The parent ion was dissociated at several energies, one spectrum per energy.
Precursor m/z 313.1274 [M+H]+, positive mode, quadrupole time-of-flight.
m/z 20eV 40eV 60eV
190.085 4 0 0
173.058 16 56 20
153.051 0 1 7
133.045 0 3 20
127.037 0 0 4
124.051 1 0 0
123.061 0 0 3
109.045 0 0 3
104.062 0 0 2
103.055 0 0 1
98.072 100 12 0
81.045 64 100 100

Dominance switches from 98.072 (C4H8N3+) to 81.045 (C4H5N2+) across the collision energy range.
1. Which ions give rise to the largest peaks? 173.058 C9H8F3+, 133.045 C9H6F+, 98.072 C4H8N3+, 81.045 C4H5N2+
2. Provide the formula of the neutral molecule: C14H15F3N4O
3. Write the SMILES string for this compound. Cc1cc(C(F)(F)F)ccc1CNC(=O)NCc1cc[nH]n1
